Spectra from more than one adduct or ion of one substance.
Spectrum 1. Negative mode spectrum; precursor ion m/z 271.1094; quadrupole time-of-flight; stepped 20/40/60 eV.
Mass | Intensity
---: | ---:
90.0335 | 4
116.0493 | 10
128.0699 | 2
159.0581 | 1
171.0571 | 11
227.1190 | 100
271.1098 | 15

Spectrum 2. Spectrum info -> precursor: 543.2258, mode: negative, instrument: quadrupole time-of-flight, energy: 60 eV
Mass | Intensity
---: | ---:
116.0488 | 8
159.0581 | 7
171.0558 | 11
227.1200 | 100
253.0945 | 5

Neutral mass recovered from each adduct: 272.1167 from 271.1094 as [M-H]-; 272.1165 from 543.2258 as [2M-H]-.
Determine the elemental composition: C15H16N2O3. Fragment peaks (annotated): from the [2M-H]- precursor, 227.1200 C14H15N2O-, 171.0558 C10H7N2O-, 159.0581 C9H7N2O-, 116.0488 C8H6N-. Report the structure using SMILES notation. O=C(O)CC1CCCN1C(=O)c1ccc2[nH]ccc2c1.
